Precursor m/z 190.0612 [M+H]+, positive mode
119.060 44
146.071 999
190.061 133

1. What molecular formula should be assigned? C9H7N3O2
2. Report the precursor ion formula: C9H8N3O2+
3. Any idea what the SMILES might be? O=C(O)c1ccc(-n2ccnc2)cn1
4. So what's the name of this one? 5-(1H-Imidazol-1-yl)picolinic acid
5. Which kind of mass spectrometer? Orbitrap ID-X
6. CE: NCE 20%
